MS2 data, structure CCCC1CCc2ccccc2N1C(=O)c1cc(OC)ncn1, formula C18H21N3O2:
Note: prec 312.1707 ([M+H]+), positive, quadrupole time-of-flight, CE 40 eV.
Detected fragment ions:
-----
294.1599(30)
265.1203(17)
251.1046(18)
250.0968(20)
242.0928(100)
238.0986(46)
214.0976(23)
212.0824(66)
202.1227(15)
201.0664(51)
197.0715(24)
184.1129(35)
173.0717(44)
169.0792(14)
155.0630(14)
145.0765(18)
137.0351(13)
132.0815(45)
130.0659(23)
109.0406(64)
-----
Collision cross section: 174.5
